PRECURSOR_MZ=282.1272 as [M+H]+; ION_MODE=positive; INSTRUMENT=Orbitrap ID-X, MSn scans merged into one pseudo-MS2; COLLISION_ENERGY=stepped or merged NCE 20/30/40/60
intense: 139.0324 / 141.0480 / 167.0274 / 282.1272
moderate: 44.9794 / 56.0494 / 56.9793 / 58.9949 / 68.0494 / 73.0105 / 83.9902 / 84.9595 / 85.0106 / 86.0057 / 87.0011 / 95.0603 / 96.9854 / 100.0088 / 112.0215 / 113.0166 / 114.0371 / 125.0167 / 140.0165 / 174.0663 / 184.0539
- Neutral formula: C13H19N3O2S
- Can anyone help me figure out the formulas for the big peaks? 167.0274 C7H7N2OS+; 141.0480 C6H9N2S+; 140.0165 C6H6NOS+; 139.0324 C6H7N2S+; 100.0088 C3H4N2S+
- Which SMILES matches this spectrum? CC(NC(=O)c1cnc(NC2CC2)s1)C1CCOC1
